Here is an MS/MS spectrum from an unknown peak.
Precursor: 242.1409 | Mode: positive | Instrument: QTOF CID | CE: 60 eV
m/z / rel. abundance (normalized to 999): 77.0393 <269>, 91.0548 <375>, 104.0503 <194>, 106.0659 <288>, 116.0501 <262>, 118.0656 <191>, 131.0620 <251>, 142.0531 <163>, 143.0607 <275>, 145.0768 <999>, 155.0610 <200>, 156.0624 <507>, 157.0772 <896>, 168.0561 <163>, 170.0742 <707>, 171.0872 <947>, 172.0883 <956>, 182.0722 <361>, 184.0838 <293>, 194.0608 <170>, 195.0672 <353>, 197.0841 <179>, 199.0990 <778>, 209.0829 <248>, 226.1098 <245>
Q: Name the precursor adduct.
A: [M+H]+
Q: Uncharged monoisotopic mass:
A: 241.1327
Q: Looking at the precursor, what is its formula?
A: C13H16N5+
Q: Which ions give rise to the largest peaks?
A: 195.0672 C11H7N4+, 145.0768 C9H9N2+, 143.0607 C9H7N2+, 116.0501 C8H6N+, 77.0393 C6H5+
Q: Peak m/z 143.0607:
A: C9H7N2+
Q: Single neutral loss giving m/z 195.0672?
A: C2H9N
Q: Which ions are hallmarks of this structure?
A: 77.0393 = phenyl
Q: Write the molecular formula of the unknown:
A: C13H15N5
Q: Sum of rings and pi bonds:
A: 9
Q: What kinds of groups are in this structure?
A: aniline nitrogen, benzene ring, imidazole, pyrazole
Q: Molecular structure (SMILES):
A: n1(C)ncc(-c2nc3cccc(C)c3n2C)c1N
